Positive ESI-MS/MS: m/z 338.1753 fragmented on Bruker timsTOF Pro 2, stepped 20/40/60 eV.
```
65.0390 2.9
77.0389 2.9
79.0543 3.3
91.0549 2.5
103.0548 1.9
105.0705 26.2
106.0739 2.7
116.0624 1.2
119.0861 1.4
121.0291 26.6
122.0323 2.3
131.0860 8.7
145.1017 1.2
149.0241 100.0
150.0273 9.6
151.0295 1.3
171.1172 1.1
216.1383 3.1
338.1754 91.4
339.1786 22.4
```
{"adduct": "[M+H]+", "formula": "C21H23NO3", "diagnostic_ions": "91.0549 = benzyl/tropylium; 77.0389 = phenyl", "smiles": "Cc1ccc(CC2CCCN(C(=O)c3ccc4c(c3)OCO4)C2)cc1"}
